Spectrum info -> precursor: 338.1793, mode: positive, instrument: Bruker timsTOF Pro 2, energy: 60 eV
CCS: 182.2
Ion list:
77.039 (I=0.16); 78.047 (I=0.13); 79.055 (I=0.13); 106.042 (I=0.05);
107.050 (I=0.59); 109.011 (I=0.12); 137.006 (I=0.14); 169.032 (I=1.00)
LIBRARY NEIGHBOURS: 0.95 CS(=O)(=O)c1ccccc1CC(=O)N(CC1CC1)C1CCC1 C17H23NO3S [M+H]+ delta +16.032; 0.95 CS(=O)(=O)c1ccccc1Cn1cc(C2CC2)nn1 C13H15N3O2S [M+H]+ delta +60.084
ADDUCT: [M+H]+
FORMULA: C18H27NO3S
PRECURSOR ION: C18H28NO3S+
FRAGMENTS: 169.032 C8H9O2S+, 107.050 C7H7O+, 77.039 C6H5+
DIAGNOSTIC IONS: 77.039 = phenyl
GROUPS: amide, sulfone, benzene ring, pyrrolidine
SMILES: CC(C)CCC1CCCN1C(=O)Cc1ccccc1S(C)(=O)=O
